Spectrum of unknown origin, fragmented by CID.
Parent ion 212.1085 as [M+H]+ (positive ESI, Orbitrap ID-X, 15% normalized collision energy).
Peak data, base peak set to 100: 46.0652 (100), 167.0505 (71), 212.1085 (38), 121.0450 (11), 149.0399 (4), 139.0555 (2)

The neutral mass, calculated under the [M+H]+ assumption, is 212.1085 - 1.0073 = 211.1012 Da.
Mass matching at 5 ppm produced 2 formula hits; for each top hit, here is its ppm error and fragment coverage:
C11H14FNO2 +1.7 ppm, 98%
C8H15F2NO3 -3.7 ppm, 53%
Note: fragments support C11H14FNO2 best. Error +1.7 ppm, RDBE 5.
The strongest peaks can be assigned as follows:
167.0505 C9H8FO2+, loss of dimethylamine or ethylamine (C2H7N)
149.0399 C9H6FO+, loss of C2H9NO
121.0450 C8H6F+, loss of C3H9NO2
46.0652 C2H8N+, loss of C9H7FO2
Assigned: 2-(dimethylamino)-2-(4-fluorophenyl)propanoic acid / C11H14FNO2 / CN(C)C(C)(C(=O)O)c1ccc(F)cc1
